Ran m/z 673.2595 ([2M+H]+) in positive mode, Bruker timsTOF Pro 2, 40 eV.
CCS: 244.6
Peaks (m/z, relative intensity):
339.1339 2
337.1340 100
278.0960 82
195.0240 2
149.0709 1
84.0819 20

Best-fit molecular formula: C15H20N4O3S
Groups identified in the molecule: amide, sulfonamide, benzene ring, piperidine, imidazole
Structure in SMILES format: CNC(=O)C1CCCCN1S(=O)(=O)c1ccc2c(c1)ncn2C
